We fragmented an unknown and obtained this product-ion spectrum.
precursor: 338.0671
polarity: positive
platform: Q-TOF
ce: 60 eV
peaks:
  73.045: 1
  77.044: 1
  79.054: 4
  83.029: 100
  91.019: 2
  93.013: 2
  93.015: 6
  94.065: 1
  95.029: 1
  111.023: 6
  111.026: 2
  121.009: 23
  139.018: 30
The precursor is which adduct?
[M+H]+
Formula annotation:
C13H14F3NO4S
Assigned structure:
CC1(CC(F)F)CN(S(=O)(=O)c2ccc(C(=O)O)c(F)c2)C1
